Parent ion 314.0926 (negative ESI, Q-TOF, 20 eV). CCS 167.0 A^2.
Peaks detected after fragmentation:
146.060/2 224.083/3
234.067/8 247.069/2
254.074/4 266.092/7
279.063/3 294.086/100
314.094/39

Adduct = [M-H]-
Formula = C14H13F4N3O
Smiles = Cn1ncc(NC(=O)CCc2ccccc2F)c1C(F)(F)F
